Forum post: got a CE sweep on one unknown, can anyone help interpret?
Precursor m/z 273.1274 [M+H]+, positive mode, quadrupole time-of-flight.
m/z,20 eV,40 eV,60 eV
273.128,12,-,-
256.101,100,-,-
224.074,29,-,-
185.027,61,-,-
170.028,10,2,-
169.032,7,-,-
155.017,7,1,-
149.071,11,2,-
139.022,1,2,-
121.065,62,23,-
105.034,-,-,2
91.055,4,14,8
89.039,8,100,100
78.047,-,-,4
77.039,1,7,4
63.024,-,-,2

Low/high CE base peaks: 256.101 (C12H18NO3S+) / 89.039 (C7H5+).
Base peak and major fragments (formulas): 256.101 C12H18NO3S+, 224.074 C11H14NO2S+, 185.027 C8H9O3S+, 121.065 C8H9O+, 91.055 C7H7+, 89.039 C7H5+. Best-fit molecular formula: C12H20N2O3S. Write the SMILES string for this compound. COCc1cccc(S(=O)(=O)NCC(C)(C)N)c1. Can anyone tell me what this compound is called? N-(2-amino-2-methylpropyl)-3-(methoxymethyl)benzene-1-sulfonamide.
